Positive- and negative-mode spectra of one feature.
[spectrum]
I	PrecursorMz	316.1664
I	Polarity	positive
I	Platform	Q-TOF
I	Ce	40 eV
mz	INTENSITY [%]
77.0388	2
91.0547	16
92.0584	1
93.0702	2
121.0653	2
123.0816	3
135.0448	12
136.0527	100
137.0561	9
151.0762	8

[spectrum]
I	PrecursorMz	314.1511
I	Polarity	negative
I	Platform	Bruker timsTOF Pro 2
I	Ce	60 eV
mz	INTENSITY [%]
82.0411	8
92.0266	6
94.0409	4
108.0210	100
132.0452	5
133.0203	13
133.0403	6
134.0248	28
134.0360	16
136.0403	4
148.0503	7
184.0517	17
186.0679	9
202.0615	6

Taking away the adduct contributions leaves 315.1591 from 316.1664 as [M+H]+, 315.1584 from 314.1511 as [M-H]-.
1. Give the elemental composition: C17H21N3O3
2. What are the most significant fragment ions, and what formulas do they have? from the [M-H]- precursor, 186.0679 C10H8N3O-, 148.0503 C7H6N3O-, 134.0360 C6H4N3O-, 108.0210 C4H2N3O-, 82.0411 C3H4N3-
3. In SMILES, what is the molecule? n1(Cc2cccc(OC)c2OC)nccc1NC(=O)C1CCC1
